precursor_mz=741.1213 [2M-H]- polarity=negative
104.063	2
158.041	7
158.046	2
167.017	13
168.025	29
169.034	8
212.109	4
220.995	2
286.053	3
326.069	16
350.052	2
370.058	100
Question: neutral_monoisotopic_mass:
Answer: 371.0639
Question: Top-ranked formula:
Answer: C16H15F2NO5S
Question: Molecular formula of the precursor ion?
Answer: C32H29F4N2O10S2-
Question: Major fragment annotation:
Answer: 167.017 C8H7O2S-
Question: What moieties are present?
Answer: carboxylic acid; aniline nitrogen; sulfonamide; benzene ring
Question: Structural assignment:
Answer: O=C(O)CCc1ccc(S(=O)(=O)Nc2ccc(OC(F)F)cc2)cc1
Question: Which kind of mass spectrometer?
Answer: Bruker timsTOF Pro 2
Question: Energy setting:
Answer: 60 eV
Question: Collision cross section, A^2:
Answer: 243.8
